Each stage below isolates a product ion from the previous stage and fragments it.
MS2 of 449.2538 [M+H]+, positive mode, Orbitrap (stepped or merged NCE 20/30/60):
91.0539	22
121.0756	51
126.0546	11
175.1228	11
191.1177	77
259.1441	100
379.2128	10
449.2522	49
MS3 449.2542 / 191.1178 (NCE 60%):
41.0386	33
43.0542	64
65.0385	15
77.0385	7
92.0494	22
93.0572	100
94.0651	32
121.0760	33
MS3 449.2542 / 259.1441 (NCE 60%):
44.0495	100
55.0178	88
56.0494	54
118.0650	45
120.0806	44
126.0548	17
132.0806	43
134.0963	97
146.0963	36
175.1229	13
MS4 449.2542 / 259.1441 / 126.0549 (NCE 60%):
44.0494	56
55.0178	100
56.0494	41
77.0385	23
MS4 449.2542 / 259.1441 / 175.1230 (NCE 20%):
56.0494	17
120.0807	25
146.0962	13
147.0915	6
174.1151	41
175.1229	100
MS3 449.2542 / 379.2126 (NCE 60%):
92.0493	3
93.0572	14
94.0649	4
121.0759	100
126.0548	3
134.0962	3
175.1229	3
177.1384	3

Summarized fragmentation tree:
C26H33N4O3+, minus C15H18N2O2 gives C11H15N2O+
C26H33N4O3+, minus C11H14N2O gives C15H19N2O2+, minus C9H11N gives C6H8NO2+
C26H33N4O3+, minus C11H14N2O gives C15H19N2O2+, minus C4H4O2 gives C11H15N2+
C26H33N4O3+, minus C4H6O gives C22H27N4O2+
- Predicted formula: C26H32N4O3
- Write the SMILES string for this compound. c1c(C)cccc1N1CCN(C(=O)C2CC(=O)N(c3cccc(NC(=O)C(C)C)c3)C2)CC1
- Library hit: 2-METHYL-N-(3-{4-[4-(3-METHYLPHENYL)PIPERAZINE-1-CARBONYL]-2-OXOPYRROLIDIN-1-YL}PHENYL)PROPANAMIDE
